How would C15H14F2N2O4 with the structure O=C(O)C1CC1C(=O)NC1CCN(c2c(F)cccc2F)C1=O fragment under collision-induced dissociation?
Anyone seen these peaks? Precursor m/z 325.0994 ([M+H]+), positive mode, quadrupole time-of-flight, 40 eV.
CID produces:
strong (>30%): 142.047 [C7H6F2N+]
medium (5-30%): 113.024 [C5H5O3+] 140.031 [C7H4F2N+] 168.063 [C9H8F2N+] 196.057 [C10H8F2NO+]
weak (<5%): 85.028 [C4H5O2+] 95.029 [C6H4F+] 148.057 213.084 [C10H11F2N2O+]
